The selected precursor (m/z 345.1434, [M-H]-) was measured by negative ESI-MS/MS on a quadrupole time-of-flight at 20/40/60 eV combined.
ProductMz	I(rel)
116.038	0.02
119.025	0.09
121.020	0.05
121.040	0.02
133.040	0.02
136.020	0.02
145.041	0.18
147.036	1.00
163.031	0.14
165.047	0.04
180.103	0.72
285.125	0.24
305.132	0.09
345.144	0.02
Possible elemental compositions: C16H21F3N2O3 (+0.7 ppm), C10H22F3N6O2P (+3.7 ppm), C21H27ClS (-4.4 ppm), C16H24ClF5 (+5.8 ppm); 66 CHNOPSFCl formulas within 10 ppm
Molecular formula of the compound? C16H21F3N2O3
Q: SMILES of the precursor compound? FC(F)(F)COc1cnccc1CNC(=O)C1CCCOC1CC
